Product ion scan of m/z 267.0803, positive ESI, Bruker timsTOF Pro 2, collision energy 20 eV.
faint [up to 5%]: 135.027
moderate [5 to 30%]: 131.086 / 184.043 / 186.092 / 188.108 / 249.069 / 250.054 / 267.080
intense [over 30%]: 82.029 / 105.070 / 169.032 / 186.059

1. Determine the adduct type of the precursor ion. [M+H]+
2. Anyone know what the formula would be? C12H14N2O3S
3. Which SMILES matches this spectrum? CCc1ccccc1S(=O)(=O)NCc1cocn1
